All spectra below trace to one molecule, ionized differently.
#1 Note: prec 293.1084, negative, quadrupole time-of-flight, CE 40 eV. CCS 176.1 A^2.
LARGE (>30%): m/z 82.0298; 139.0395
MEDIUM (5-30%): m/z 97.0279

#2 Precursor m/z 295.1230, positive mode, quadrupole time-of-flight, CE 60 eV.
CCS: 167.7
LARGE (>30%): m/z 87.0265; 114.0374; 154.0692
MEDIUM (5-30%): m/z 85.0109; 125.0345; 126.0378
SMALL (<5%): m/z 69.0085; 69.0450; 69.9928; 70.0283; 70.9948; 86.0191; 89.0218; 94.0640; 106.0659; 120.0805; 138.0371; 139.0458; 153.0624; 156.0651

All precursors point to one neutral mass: 294.1157 from 293.1084 as [M-H]-; 294.1157 from 295.1230 as [M+H]+.
formula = C13H18N4O2S
fragments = from the [M+H]+ precursor, 154.0692 C8H12NS+; 139.0458 C7H9NS+; 138.0371 C7H8NS+; 125.0345 C5H5N2O2+; 114.0374 C5H8NS+
smiles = Cc1cc(NC(=O)NC(C)(C)c2nc(C)c(C)s2)no1
